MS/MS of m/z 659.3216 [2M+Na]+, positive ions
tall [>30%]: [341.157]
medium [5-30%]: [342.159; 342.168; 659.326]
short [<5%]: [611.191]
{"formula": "C14H21F3N4O", "instrument": "Bruker timsTOF Pro 2", "collision_energy": "20 eV", "ccs": "223.5"}
